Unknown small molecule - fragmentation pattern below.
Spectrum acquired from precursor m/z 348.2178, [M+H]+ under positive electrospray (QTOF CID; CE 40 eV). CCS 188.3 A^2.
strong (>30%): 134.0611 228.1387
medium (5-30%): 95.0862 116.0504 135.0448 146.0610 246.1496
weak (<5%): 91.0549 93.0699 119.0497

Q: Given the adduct [M+H]+, what is the neutral mass? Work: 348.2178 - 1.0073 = 347.2105 Da.
22 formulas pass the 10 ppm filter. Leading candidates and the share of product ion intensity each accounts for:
C20H29NO4 +2.5 ppm, 100%
C18H26FN5O -4.7 ppm, 90%
C10H28ClF2N9 -5.5 ppm, 44%
C20H30ClN3 -6.6 ppm, 66%
Fragment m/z 135.0448 (C8H7O2+) is derivable from C20H29NO4 only; C18H26FN5O lacks the atoms for it.
C20H29NO4 accounts for the largest share of fragment intensity and is selected (+2.5 ppm, RDBE 7).
Going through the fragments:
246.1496 C15H20NO2+, loss of C5H10O2
228.1387 C15H18NO+, loss of C5H12O3
135.0448 C8H7O2+, loss of C12H23NO2
134.0611 C8H8NO+, loss of C12H22O3
95.0862 C7H11+, loss of C13H19NO4
Rough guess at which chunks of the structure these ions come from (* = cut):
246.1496 *Cc1ccccc1C(=O)NCC1CCCC(O)C1
228.1387 *Cc1ccccc1C(=O)NCC1CCCC(*)C1
135.0448 *OCc1ccccc1C(*)=O
95.0862 *CC1CCCC(*)C1
Result: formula C20H29NO4, SMILES C1(CNC(=O)c2ccccc2COC2CCOCC2)CCCC(O)C1
